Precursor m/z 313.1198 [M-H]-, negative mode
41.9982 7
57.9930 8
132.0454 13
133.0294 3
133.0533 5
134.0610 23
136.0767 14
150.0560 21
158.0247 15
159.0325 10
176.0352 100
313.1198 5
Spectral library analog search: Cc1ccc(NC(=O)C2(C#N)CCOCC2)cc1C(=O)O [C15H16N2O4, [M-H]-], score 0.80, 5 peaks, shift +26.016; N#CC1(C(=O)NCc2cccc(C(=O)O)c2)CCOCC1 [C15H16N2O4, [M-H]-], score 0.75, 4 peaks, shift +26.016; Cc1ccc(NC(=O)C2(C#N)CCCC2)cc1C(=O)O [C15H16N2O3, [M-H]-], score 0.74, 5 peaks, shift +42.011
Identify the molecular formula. C17H18N2O4
Which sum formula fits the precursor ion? C17H17N2O4-
Peak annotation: 176.0352 C9H6NO3-, 150.0560 C8H8NO2-, 134.0610 C8H8NO-
Ring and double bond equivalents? 10
Putative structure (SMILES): O=C(NO)c1ccc(CC(=O)N(CCO)c2ccccc2)cc1
What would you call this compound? HPOB
MS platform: Orbitrap ID-X
Which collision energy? 30% (normalized)
